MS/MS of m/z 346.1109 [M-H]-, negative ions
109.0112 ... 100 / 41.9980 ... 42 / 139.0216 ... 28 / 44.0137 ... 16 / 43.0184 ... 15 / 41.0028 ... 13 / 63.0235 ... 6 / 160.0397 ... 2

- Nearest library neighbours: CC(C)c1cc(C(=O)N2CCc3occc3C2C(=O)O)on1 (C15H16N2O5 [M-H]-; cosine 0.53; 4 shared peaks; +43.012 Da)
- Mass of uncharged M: 347.1191
- Formula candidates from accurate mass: C16H23F2NOS2 (-2.1 ppm), C18H21NO4S (-2.7 ppm), C9H23FN5O4PS (-3.1 ppm), C9H20F2N5O5P (+3.4 ppm), C17H19FN3O2P (-4.9 ppm); 38 CHNOPSFCl formulas within 5 ppm
- Neutral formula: C18H21NO4S
- Label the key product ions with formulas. 139.0216 C7H7OS-; 109.0112 C6H5S-; 41.9980 CNO-
- Which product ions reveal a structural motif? 41.9980 = cyanate
- Enter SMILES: COc1ccc(C(CCO)NC(=O)c2cc3c(s2)CCOC3)cc1
- Instrument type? Orbitrap ID-X
- Collision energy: NCE 60
